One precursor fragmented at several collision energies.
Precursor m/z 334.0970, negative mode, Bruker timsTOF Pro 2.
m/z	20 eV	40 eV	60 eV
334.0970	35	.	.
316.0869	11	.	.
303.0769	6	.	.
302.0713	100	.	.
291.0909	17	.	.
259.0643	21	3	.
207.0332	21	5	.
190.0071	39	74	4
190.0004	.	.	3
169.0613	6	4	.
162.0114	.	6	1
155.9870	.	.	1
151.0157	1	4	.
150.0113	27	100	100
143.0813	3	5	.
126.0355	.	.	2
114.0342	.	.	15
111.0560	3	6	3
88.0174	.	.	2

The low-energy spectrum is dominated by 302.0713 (C15H13ClN3O2-), the high-energy spectrum by 150.0113 (C8H5ClN-).
Question: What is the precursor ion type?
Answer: [M-H]-
Question: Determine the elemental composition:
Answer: C16H18ClN3O3
Question: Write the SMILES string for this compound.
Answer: COC1CC(C(N)=O)N(C(=O)Cn2ccc3ccc(Cl)cc32)C1
